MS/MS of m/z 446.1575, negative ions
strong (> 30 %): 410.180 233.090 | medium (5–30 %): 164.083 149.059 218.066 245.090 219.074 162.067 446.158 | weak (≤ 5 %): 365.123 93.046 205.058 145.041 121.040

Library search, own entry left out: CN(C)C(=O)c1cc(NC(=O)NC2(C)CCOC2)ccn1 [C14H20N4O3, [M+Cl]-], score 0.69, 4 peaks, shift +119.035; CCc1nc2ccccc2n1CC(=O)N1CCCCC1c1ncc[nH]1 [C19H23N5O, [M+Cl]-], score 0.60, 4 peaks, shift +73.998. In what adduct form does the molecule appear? [M+Cl]-. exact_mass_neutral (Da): 411.1871. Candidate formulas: C15H29F4NO7 (+0.2 ppm), C22H23F2N5O (+2.5 ppm), C18H28F3NO6 (+3.0 ppm), C18H29ClF3N3O2 (-4.7 ppm), C19H36Cl2NO2P (+4.9 ppm); 45 CHNOPSFCl formulas within 5 ppm. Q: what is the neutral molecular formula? C22H23F2N5O. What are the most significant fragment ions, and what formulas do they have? 410.180 C22H22F2N5O-, 245.090 C14H11F2N2-, 233.090 C13H11F2N2-, 218.066 C12H8F2N2-, 164.083 C8H10N3O-. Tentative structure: CN(C)C(=O)c1cccnc1N1CCC(c2ncc(-c3ccc(F)c(F)c3)[nH]2)CC1. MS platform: Orbitrap ID-X. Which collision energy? NCE 15/20/60 merged.
